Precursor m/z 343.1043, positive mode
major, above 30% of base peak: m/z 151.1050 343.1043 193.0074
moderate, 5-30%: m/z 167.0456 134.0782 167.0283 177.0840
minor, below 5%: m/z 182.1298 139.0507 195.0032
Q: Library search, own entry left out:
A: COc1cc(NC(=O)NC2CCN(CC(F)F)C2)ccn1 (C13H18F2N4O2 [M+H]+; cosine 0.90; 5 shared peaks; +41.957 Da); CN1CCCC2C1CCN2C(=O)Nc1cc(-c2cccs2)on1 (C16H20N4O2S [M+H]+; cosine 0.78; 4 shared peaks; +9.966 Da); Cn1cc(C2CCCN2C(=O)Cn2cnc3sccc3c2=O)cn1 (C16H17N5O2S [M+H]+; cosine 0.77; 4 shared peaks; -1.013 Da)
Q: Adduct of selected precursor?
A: [M+H]+
Q: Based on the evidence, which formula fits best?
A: C14H16F2N4O2S
Q: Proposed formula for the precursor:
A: C14H17F2N4O2S+
Q: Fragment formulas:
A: 193.0074 C8H5N2O2S+, 151.1050 C6H13F2N2+, 134.0782 C6H10F2N+
Q: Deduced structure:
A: O=C(Nc1cc(-c2cccs2)on1)NC1CCN(CC(F)F)C1
Q: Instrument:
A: Bruker timsTOF Pro 2
Q: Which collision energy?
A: 20 eV
Q: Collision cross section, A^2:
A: 180.3
